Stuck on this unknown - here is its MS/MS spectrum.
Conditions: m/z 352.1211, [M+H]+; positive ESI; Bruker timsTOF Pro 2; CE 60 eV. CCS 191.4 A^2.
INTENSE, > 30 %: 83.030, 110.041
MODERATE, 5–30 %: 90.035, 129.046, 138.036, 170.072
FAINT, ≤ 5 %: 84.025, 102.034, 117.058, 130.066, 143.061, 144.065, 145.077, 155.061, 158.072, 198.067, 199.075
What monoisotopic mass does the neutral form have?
351.1132
Precursor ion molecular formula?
C18H15FN5O2+
Base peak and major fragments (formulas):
110.041 C6H5FN+
Any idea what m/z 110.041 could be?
C6H5FN+
Going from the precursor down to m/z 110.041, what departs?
C12H10N4O2
Give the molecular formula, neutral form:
C18H14FN5O2
DBE:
14
Can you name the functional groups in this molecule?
benzene ring; pyridine; imidazole; aryl fluoride
Assigned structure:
Cc1cnc(F)cc1-c1nc(-c2cccc(-n3c(C)c[nH]c3=O)c2)no1
